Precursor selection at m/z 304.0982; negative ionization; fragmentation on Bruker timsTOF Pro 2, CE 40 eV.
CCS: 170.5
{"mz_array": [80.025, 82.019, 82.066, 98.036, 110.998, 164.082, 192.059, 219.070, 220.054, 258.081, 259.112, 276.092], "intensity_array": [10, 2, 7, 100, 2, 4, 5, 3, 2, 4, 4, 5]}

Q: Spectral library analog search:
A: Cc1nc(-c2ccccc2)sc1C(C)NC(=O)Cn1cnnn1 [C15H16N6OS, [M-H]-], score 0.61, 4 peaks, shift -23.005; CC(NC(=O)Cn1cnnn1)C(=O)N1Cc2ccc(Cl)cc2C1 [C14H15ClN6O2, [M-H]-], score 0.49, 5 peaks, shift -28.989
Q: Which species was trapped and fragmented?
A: [M-H]-
Q: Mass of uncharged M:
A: 305.1043
Q: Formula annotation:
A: C14H16ClN5O
Q: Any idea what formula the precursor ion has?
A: C14H15ClN5O-
Q: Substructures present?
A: amide, benzene ring, aryl chloride
Q: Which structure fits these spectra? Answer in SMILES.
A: O=C(Cn1cnnn1)NC1(c2cccc(Cl)c2)CCCC1
